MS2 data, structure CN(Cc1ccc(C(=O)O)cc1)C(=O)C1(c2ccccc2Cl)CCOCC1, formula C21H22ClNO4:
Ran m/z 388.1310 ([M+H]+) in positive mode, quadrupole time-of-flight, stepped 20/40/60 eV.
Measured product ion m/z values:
103.055; 5% C8H7+
107.050; 14% C7H7O+
115.055; 6% C9H7+
116.063; 4% C9H8+
125.016; 54% C7H6Cl+
129.071; 5% C10H9+
130.078; 9% C10H10+
135.045; 19% C8H7O2+
139.032; 15% C8H8Cl+
141.071; 6% C11H9+
142.078; 15% C11H10+
151.032; 21% C9H8Cl+
165.048; 11% C10H10Cl+
177.047; 16% C11H10Cl+
195.058; 100% C11H12ClO+
388.132; 47% C21H23ClNO4+
